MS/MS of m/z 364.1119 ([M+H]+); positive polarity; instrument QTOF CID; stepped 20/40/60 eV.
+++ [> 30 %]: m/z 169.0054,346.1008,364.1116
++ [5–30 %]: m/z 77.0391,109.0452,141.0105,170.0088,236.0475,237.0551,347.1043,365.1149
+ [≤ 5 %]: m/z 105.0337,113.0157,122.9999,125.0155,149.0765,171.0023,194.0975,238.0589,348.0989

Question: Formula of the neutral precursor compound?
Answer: C19H19ClFNO3
Question: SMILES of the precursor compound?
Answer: O=C(O)c1ccc(Cl)c(CN2CCC(O)(Cc3ccc(F)cc3)C2)c1
